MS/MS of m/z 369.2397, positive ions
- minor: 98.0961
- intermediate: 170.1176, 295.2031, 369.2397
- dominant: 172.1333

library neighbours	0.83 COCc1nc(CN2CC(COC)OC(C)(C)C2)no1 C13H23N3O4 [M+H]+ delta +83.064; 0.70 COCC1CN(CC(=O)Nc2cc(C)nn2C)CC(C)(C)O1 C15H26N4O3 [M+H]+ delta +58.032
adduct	[M+H]+
formula	C19H32N2O5
class	Amino acids, peptides, and analogues
smiles	CCCC(NC(C)C(=O)N1C(C(=O)O)CC2CCCCC21)C(=O)OCC
name	Perindopril
instrument	Orbitrap ID-X
collision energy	NCE 20
